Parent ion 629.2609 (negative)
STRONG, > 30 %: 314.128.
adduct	[2M-H]-
formula	C15H17N5O3
instrument	Bruker timsTOF Pro 2
collision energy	20 eV
ccs	287.8
